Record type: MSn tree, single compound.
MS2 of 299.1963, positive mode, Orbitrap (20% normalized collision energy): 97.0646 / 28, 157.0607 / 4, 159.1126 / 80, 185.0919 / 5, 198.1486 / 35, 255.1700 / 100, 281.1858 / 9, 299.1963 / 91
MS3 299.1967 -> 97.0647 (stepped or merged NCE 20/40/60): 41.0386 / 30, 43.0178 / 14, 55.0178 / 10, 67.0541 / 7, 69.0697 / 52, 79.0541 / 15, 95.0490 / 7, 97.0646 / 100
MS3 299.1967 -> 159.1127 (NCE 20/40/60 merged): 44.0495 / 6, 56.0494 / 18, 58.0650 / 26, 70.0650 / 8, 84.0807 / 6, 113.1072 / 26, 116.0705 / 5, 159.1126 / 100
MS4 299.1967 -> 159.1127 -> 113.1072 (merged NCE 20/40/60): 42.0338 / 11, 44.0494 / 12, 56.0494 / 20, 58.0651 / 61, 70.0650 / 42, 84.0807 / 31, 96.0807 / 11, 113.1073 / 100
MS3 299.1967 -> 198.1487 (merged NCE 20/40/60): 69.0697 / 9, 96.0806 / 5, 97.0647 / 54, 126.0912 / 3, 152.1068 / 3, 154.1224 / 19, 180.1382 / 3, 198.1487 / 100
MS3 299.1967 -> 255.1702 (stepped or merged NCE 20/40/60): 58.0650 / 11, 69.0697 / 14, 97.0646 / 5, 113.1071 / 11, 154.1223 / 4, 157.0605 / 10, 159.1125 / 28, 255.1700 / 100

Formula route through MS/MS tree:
C15H27N2O4+ -(C9H18N2O3)-> C6H9O+
C15H27N2O4+ -(C8H12O2)-> C7H15N2O2+ -(CH2O2)-> C6H13N2+
C15H27N2O4+ -(C4H7NO2)-> C11H20NO2+
C15H27N2O4+ -(C2H4O)-> C13H23N2O3+
1. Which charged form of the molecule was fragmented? [M+H]+
2. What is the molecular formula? C15H26N2O4
3. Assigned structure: CC1OC(C)C(C(=O)N2CCCN(CC(=O)O)CC2)C1C
